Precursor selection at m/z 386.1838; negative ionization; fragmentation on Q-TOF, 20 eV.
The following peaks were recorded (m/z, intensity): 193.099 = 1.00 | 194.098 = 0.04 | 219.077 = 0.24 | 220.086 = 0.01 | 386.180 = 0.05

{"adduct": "[M-H]-", "formula": "C19H25N5O4", "smiles": "COc1cccc(C(=O)NCCNC(=O)Nc2cnn(CC3CCCO3)c2)c1"}
